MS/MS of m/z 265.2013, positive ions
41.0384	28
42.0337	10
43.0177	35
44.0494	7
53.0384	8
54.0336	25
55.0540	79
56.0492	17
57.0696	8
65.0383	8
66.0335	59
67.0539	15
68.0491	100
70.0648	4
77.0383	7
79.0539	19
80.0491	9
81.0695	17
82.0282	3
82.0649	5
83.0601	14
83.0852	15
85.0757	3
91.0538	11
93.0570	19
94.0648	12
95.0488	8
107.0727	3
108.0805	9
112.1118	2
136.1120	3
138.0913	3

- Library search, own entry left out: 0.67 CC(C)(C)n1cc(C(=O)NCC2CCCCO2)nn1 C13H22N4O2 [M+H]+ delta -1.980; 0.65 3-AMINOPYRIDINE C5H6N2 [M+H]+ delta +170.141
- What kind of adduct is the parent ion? [M+H]+
- State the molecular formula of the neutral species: C14H24N4O
- Precursor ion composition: C14H25N4O+
- What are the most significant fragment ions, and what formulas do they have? 81.0695 C6H9+, 79.0539 C6H7+, 68.0491 C4H6N+, 56.0492 C3H6N+, 55.0540 C4H7+, 54.0336 C3H4N+, 43.0177 C2H3O+, 41.0384 C3H5+
- Number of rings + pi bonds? 5
- Which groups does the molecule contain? secondary amine
- Connectivity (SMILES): C1(C)(Cn2cc(CNC3CCCCC3)nn2)COC1
- Instrument: Orbitrap ID-X
- Collision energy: NCE 60%
